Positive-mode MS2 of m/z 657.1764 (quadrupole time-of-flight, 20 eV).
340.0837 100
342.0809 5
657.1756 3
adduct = [2M+Na]+
neutral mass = 317.0931
formula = C16H16ClN3O2
